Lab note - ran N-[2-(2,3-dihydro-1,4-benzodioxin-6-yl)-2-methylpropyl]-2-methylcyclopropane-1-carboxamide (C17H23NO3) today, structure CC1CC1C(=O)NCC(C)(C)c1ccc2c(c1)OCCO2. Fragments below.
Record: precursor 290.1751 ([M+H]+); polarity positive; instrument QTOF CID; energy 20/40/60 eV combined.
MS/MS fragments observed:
{"x": [191.1074,149.0606,83.0495,100.0764,290.1754,208.1339,154.1232,123.0450,77.0390,163.0762,136.0527,91.0548,72.0812,121.0655,105.0341,137.0596], "RelativeIntensity": [100,91,30,24,21,20,17,10,9,9,7,7,5,5,5,4], "annotation": ["C12H15O2+","C9H9O2+","C5H7O+","C5H10NO+","C17H24NO3+","C12H18NO2+","C9H16NO+","C7H7O2+","C6H5+","C10H11O2+","C8H8O2+","C7H7+","C4H10N+","C8H9O+","C7H5O+","C8H9O2+"]}
CCS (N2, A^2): 167.3
